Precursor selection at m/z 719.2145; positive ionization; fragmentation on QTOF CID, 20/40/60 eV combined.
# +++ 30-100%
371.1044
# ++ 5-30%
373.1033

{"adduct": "[2M+Na]+", "formula": "C17H20N2O4S"}
